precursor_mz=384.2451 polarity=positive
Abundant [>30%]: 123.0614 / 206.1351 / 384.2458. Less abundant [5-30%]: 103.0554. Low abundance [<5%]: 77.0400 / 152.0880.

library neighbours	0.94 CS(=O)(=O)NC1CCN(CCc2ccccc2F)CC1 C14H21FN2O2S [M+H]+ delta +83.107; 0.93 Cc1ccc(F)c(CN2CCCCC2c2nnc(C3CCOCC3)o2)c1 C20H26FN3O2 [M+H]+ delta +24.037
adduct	[M+H]+
neutral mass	383.2373
formula	C23H30FN3O
fragments	206.1351 C13H17FN+; 123.0614 C8H8F+
smiles	CN(C)C(=O)Cc1ccc(NC2CCN(CCc3ccc(F)cc3)CC2)cc1
instrument	Bruker timsTOF Pro 2
collision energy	20/40/60 eV combined
ccs	194.6
